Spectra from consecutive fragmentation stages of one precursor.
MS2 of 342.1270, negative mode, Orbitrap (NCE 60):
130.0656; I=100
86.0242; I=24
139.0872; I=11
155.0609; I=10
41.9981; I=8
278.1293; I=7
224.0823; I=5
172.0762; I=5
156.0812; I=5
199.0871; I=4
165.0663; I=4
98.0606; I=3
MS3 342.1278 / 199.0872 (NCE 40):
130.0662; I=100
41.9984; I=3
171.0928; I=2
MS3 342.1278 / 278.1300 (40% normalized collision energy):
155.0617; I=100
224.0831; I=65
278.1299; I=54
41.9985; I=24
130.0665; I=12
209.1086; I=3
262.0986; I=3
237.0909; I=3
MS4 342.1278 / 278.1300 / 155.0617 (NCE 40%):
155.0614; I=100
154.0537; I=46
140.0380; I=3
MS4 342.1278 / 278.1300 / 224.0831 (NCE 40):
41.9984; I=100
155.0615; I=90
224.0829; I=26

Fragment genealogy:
C18H20N3O2S-, minus C6H9NOS gives C12H11N2O-
C18H20N3O2S-, minus CH4OS gives C17H16N3O-, minus C7H9NO gives C10H7N2-
C18H20N3O2S-, minus CH4OS gives C17H16N3O-, minus C4H6 gives C13H10N3O-
Adduct: [M-H]-
From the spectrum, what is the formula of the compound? C18H21N3O2S
Connectivity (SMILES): Cc1cccc2cc(C(=O)N3CSCC3C(=O)NCC3CC3)[nH]c12
